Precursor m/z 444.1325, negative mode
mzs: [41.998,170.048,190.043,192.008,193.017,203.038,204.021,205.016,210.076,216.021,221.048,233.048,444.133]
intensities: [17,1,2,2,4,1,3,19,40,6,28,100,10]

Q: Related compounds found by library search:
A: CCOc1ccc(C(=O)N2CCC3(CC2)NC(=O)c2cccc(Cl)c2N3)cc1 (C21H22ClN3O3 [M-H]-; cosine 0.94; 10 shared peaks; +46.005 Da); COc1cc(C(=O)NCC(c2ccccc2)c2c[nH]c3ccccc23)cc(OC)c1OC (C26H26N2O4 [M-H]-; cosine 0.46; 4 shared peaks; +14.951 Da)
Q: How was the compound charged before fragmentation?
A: [M-H]-
Q: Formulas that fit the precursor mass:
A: C22H24ClN3O5 (-1.5 ppm), C21H24FN5OS2 (-1.9 ppm), C17H26F3NO7S (+3.5 ppm), C15H21ClF5N7O (-4.2 ppm), C23H20ClN7O (-4.5 ppm); 114 CHNOPSFCl formulas within 5 ppm
Q: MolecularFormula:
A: C22H24ClN3O5
Q: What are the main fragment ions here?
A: 233.048 C12H10ClN2O-, 221.048 C11H10ClN2O-, 210.076 C10H12NO4-, 205.016 C10H6ClN2O-, 193.017 C9H6ClN2O-, 41.998 CNO-
Q: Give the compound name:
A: 7'-CHLORO-1-(3,4,5-TRIMETHOXYBENZOYL)-3',4'-DIHYDRO-1'H-SPIRO[PIPERIDINE-4,2'-QUINAZOLIN]-4'-ONE
Q: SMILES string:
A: COc1cc(C(=O)N2CCC3(CC2)NC(=O)c2ccc(Cl)cc2N3)cc(OC)c1OC
Q: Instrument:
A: Orbitrap ID-X
Q: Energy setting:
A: NCE 20/30/60 merged
